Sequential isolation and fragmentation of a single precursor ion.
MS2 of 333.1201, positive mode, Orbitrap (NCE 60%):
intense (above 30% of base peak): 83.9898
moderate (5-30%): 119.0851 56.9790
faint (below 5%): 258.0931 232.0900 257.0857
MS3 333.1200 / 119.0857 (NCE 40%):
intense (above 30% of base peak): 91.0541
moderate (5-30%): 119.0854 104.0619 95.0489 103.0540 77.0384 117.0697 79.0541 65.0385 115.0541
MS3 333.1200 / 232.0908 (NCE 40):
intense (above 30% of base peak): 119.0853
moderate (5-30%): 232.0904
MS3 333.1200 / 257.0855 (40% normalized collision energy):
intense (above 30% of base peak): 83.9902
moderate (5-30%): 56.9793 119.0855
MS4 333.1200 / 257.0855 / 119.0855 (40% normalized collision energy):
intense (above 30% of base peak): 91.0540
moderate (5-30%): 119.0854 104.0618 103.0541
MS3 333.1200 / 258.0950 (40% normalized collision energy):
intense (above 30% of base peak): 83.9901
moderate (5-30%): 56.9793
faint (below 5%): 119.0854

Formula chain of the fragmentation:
C16H21N4S2+, minus C7H10N4S2 gives C9H11+
C16H21N4S2+, minus C3H8S gives C13H13N4S+, minus C4H2N4S gives C9H11+
C16H21N4S2+, minus C3H7S gives C13H14N4S+
Question: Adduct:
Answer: [M+H]+
Question: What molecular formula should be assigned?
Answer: C16H20N4S2
Question: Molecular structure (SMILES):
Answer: CCCSCc1nnc2sc(Cc3ccc(C)c(C)c3)nn12
